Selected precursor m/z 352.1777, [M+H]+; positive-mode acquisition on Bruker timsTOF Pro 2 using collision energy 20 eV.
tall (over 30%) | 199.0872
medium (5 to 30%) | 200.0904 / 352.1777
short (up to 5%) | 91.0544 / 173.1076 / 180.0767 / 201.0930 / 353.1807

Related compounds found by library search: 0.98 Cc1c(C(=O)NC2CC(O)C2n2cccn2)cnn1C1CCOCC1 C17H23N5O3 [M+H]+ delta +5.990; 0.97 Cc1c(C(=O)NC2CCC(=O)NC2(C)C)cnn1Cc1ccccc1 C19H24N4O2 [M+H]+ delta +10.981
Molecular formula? C19H21N5O2
What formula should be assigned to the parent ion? C19H22N5O2+
Rings/DBs: 12
Putative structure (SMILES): Cc1c(C(=O)NC2CC(O)C2n2cccn2)cnn1Cc1ccccc1
